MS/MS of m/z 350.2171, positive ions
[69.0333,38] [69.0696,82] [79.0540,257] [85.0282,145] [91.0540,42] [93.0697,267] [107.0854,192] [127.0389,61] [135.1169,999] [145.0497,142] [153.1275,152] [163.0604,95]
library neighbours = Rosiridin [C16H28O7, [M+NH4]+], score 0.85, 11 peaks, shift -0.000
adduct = [M+NH4]+
candidate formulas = C16H28O7 (-0.7 ppm), C11H25N8O2P (-1.6 ppm), C15H23F3N4O (+2.6 ppm), C17H32O2S2 (-3.3 ppm), C13H28N6S2 (+4.8 ppm); 16 CHNOPSFCl formulas within 5 ppm
formula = C16H28O7
fragments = 135.1169 C10H15+, 93.0697 C7H9+, 79.0540 C6H7+
smiles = CC(C)C1(OC2OC(CO)C(O)C(O)C2O)CC=C(CO)CC1
instrument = Orbitrap ID-X
collision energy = merged NCE 15/20/60
